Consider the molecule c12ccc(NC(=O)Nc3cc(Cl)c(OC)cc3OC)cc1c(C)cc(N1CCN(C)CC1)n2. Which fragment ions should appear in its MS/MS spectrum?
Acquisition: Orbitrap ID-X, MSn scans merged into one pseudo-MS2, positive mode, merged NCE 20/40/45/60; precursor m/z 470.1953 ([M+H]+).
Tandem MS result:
```text
[470.196, 25%] C24H29ClN5O3+
[283.156, 9%] C16H19N4O+
[252.113, 5%] C15H14N3O+
[226.098, 100%] C13H12N3O+
[212.082, 2%] C12H10N3O+
[201.066, 3%]
[200.118, 5%] C12H14N3+
[200.082, 2%] C11H10N3O+
[199.087, 8%]
[184.063, 2%]
[183.055, 8%] C11H7N2O+
[156.044, 2%]
[155.060, 38%] C10H7N2+
[140.050, 2%] C10H6N+
[129.045, 2%]
[128.049, 6%]
[84.081, 11%] C5H10N+
```
